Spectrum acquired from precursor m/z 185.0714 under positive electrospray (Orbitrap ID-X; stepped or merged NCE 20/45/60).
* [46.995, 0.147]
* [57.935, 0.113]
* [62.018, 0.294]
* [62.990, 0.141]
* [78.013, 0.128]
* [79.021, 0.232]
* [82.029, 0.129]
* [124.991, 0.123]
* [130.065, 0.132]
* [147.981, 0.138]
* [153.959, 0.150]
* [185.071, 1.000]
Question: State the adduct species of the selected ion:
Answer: [M+H-H2O]+
Question: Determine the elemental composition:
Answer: C11H10N2O2
Question: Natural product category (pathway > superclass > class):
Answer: Alkaloids > Anthranilic acid alkaloids > Quinazoline alkaloids
Question: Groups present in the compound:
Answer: alcohol; benzene ring; pyrimidine
Question: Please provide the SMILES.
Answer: O=c1c2ccccc2nc2n1CCC2O
Question: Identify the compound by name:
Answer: Vasicinone
Question: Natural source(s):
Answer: Justicia adhatoda, Peganum harmala, Peganum nigellastrum, among others
